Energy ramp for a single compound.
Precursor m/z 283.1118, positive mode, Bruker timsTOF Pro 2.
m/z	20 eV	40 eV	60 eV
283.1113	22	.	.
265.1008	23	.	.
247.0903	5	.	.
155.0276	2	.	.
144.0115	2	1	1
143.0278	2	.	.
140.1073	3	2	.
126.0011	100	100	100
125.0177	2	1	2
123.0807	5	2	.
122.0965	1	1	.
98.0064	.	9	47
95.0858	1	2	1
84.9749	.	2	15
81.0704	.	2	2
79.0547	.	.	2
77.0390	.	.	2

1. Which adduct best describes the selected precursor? [M+H]+
2. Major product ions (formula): 265.1008 C13H17N2O2S+, 126.0011 C5H4NOS+, 98.0064 C4H4NS+
3. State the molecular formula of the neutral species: C13H18N2O3S
4. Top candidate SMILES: Cc1nc(C(=O)N2CCCCC2CCC(=O)O)cs1
